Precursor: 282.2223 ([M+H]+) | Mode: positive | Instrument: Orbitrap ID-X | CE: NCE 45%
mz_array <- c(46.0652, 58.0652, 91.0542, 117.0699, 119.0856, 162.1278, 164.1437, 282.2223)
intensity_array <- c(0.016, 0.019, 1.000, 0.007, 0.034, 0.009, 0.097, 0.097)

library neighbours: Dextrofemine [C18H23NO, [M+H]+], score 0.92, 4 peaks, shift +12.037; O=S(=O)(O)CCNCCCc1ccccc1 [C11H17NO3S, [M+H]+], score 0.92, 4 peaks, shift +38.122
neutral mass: 281.2143
candidate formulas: C17H28FNO (-1.7 ppm), C20H27N (+2.4 ppm), C10H25F2N7 (+3.8 ppm)
formula: C20H27N
fragments: 164.1437 C11H18N+; 119.0856 C9H11+; 91.0542 C7H7+
diagnostic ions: 91.0542 = benzyl/tropylium
class: Benzenoids > Benzene and substituted derivatives > Phenylpropylamines
name: Alverine
smiles: CCN(CCCc1ccccc1)CCCc1ccccc1
